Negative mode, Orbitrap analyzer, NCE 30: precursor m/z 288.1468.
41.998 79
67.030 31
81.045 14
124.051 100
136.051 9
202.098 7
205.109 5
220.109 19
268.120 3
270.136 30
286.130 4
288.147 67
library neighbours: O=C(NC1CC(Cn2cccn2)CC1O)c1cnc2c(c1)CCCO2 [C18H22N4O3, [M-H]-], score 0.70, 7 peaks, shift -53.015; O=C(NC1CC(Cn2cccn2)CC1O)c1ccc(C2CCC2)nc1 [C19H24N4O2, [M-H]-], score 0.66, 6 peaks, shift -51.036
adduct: [M-H]-
formula: C14H19N5O2
precursor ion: C14H18N5O2-
diagnostic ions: 41.998 = cyanate
rdbe: 8
smiles: Cc1cc(=O)[nH]c(NC2CC(Cn3cccn3)CC2O)n1
name: rac-2-{[(1R,2R)-2-hydroxy-4-[(1H-pyrazol-1-yl)methyl]cyclopentyl]amino}-6-methylpyrimidin-4-ol
